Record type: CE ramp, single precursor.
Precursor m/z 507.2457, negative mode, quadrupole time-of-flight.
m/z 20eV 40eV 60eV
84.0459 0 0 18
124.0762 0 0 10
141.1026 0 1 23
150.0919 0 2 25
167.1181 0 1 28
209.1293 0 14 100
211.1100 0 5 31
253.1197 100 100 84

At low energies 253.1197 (C12H17N2O4-) dominates the spectrum; 209.1293 (C11H17N2O2-) does so at high energies.
What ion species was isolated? [2M-H]-. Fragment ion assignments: 253.1197 C12H17N2O4-; 211.1100 C10H15N2O3-; 209.1293 C11H17N2O2-; 167.1181 C9H15N2O-; 150.0919 C9H12NO-; 141.1026 C7H13N2O-; 124.0762 C7H10NO-; 84.0459 C4H6NO-. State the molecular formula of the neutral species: C12H18N2O4. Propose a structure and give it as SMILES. CC(=O)NC1CCCN(C(=O)C2CC2C(=O)O)C1.
